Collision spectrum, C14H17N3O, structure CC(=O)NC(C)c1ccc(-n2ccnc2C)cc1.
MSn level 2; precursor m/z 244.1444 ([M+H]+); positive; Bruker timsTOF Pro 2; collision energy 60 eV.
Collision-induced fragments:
| m/z | intensity | Annotation |
| :-: | :-: | :-: |
| 91.055 | 813 | C7H7+ |
| 115.055 | 283 |  |
| 118.066 | 999 | C8H8N+ |
| 143.073 | 325 | C10H9N+ |
| 144.081 | 381 | C10H10N+ |
| 185.108 | 532 | C12H13N2+ |
| 186.104 | 592 | C11H12N3+ |
